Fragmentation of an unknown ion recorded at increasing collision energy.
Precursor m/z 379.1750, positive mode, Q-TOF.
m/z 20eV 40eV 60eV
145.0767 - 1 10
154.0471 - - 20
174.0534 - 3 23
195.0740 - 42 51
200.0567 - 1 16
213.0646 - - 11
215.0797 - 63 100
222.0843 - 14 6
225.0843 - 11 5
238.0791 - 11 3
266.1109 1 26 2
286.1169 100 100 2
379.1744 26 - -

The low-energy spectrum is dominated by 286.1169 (C13H15F3N3O+), the high-energy spectrum by 215.0797 (C10H10F3N2+).
ADDUCT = [M+H]+
FRAGMENTS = 286.1169 C13H15F3N3O+, 266.1109 C13H14F2N3O+, 238.0791 C11H10F2N3O+, 225.0843 C11H11F2N2O+, 222.0843 C11H10F2N3+, 215.0797 C10H10F3N2+, 213.0646 C10H8F3N2+, 200.0567 C9H7F3N2+
FORMULA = C19H21F3N4O
SMILES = Cc1nc2c(c(C(F)(F)F)n1)CC(C(=O)NCCNc1ccccc1)CC2
